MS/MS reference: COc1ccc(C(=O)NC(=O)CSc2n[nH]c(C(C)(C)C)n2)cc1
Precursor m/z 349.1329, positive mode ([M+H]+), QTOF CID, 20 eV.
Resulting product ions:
>30%: [135.044 [C8H7O2+]; 192.066 [C10H10NO3+]]
5-30%: [158.075 [C6H12N3S+]; 198.070 [C8H12N3OS+]; 349.132 [C16H21N4O3S+]]
<5%: [152.071 [C8H10NO2+]; 170.075 [C7H12N3S+]]
Collision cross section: 187.8
